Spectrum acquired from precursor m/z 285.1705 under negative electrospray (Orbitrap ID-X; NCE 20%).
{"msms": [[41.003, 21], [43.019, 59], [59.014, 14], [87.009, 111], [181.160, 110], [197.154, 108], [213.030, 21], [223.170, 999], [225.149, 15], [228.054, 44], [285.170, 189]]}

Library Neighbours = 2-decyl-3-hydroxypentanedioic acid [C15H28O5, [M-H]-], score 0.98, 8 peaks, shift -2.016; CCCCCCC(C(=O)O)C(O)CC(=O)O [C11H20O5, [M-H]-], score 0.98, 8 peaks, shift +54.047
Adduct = [M-H]-
Candidate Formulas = C9H19FN10 (-0.1 ppm), C15H26O5 (-0.9 ppm), C16H30S2 (-3.9 ppm), C8H23FN6O4 (+4.5 ppm); 6 CHNOPSFCl formulas within 5 ppm
Formula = C15H26O5
Class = Fatty Acyls / Fatty acids and conjugates
Smiles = C=CCCCCCCCCC(C(=O)O)C(O)CC(=O)O
